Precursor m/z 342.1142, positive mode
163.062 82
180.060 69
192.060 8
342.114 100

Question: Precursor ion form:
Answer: [M+H]+
Question: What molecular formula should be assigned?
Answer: C15H15N7OS
Question: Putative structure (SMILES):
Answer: CCc1nc(NCCc2nnc3c(=O)[nH]ccn23)c2ccsc2n1
Question: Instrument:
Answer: Bruker timsTOF Pro 2
Question: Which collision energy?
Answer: 20 eV
Question: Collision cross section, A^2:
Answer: 185.3
